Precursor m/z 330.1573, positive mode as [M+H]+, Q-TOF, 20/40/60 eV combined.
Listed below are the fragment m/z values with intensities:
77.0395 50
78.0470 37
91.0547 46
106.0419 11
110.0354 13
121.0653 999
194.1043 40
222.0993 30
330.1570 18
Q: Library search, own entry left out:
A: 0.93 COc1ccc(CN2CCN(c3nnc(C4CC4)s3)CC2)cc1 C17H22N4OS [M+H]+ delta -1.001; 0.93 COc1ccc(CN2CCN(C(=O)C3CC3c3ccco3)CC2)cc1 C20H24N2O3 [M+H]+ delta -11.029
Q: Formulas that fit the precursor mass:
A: C13H20FN5O4 (+0.3 ppm), C16H19N5O3 (+3.7 ppm), C12H24FNO8 (+4.3 ppm), C12H23F3N3O2P (+6.2 ppm), C13H20F5N3O (-8.0 ppm); 40 CHNOPSFCl formulas within 10 ppm
Q: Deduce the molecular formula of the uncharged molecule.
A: C16H19N5O3
Q: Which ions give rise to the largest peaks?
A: 121.0653 C8H9O+; 91.0547 C7H7+; 77.0395 C6H5+
Q: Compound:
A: N-{1-[(4-methoxyphenyl)methyl]-2-oxopyrrolidin-3-yl}-2-methyl-2H-1,2,3-triazole-4-carboxamide
Q: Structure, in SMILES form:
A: COc1ccc(CN2CCC(NC(=O)c3cnn(C)n3)C2=O)cc1
